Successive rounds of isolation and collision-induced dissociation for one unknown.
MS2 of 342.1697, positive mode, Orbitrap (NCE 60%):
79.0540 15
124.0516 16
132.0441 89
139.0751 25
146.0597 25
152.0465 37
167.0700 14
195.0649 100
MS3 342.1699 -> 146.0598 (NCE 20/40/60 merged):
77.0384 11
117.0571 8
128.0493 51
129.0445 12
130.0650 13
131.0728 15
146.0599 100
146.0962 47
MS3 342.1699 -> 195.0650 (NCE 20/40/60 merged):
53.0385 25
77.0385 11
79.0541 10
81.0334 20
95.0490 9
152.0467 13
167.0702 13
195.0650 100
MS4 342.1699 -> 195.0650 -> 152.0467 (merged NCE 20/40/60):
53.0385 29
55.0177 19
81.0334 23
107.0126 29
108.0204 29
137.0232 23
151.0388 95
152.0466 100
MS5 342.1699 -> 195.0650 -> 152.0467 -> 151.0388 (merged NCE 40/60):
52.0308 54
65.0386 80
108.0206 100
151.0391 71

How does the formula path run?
C20H24NO4+ -(C11H16O3)-> C9H8NO+
C20H24NO4+ -(C10H13N)-> C10H11O4+ -(C2H3O)-> C8H8O3+ -(H)-> C8H7O3+
Adduct	[M+H]+
Formula	C20H23NO4
Smiles	c1cccc2c1CCC(C)N2C(=O)c1cc(OC)c(OC)c(OC)c1
